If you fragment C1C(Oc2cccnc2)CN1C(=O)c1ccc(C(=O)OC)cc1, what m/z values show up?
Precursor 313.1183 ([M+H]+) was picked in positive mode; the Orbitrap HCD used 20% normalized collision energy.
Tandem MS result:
57.0334, 2 [C3H5O+]
96.0442, 15 [C5H6NO+]
134.0599, 6 [C8H8NO+]
162.0548, 3 [C9H8NO2+]
163.0389, 41 [C9H7O3+]
176.0705, 6 [C10H10NO2+]
188.0707, 6 [C11H10NO2+]
205.0541, 3
218.0813, 45 [C12H12NO3+]
258.0760, 44
299.1031, 5 [C16H15N2O4+]
313.1184, 100 [C17H17N2O4+]
